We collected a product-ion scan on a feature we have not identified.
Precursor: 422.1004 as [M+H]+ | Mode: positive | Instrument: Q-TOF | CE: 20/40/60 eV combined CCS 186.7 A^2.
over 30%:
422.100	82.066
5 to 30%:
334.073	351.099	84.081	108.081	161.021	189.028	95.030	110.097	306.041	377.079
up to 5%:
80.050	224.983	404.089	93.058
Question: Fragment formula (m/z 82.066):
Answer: C5H8N+
Question: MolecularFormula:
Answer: C16H18F3N3O5S
Question: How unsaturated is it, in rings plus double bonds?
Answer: 8
Question: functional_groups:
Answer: imide, sulfonamide, urea, benzene ring, piperidine, trifluoromethyl
Question: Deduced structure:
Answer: CC1(C2CCN(S(=O)(=O)c3cccc(OC(F)(F)F)c3)CC2)NC(=O)NC1=O
